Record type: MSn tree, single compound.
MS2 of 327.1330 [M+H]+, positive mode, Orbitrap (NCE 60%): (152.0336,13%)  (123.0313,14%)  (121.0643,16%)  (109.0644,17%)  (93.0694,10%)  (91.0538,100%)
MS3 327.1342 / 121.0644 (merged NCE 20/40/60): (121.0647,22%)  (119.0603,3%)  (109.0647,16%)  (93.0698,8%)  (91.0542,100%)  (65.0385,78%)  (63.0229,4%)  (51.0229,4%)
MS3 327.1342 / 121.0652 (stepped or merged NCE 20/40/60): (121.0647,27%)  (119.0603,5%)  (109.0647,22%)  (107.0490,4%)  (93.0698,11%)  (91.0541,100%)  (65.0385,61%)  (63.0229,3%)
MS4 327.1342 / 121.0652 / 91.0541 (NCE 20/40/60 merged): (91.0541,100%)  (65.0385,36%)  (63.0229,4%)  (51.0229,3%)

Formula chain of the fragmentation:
C18H19N2O4+, minus C10H10N2O3 gives C8H9O+, minus CH2O gives C7H7+
1. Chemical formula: C18H18N2O4
2. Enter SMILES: COc1ccccc1CN(C(=O)c1cncc(C(=O)O)c1)C1CC1
